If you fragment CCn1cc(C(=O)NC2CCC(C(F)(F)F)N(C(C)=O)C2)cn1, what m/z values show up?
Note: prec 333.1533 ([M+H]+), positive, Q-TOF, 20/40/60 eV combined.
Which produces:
strong (>30%): 123.0565 95.0250
medium (5-30%): 333.1549 291.1435
weak (<5%): 152.0691
CCS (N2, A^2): 172.4
